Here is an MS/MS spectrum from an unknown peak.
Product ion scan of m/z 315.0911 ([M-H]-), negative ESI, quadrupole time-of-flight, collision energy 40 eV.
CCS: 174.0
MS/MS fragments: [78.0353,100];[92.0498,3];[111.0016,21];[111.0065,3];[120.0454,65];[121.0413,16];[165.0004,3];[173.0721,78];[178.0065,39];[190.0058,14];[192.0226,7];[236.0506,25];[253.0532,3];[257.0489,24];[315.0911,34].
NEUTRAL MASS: 316.0979
PRECURSOR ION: C17H16ClN2O2-
FORMULA: C17H17ClN2O2
RDBE: 10
GROUPS: amide; benzene ring; pyridine; aryl chloride
SMILES: C1(NC(=O)c2cccnc2)(c2ccc(Cl)cc2)CCOCC1
